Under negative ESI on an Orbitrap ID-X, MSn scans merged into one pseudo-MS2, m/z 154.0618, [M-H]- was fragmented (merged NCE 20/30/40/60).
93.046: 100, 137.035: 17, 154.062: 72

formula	C6H9N3O2
fragments	137.035 C6H5N2O2-, 93.046 C5H5N2-
neutral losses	H3N (ammonia) to 137.035
class	Amino acids, peptides, and analogues
smiles	NC(Cc1cnc[nH]1)C(=O)O
name	L-histidine
